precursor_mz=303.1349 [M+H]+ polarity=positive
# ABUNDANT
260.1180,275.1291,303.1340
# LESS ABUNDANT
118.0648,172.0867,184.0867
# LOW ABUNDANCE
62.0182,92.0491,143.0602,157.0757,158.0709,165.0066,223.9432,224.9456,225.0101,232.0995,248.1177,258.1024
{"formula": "C17H14N6", "smiles": "Cc1c(-c2nnnn2-c2ccccc2)cnn1-c1ccccc1", "name": "5-(5-methyl-1-phenyl-1H-pyrazol-4-yl)-1-phenyl-1H-tetraazole", "instrument": "Orbitrap ID-X", "collision_energy": "20% (normalized)"}
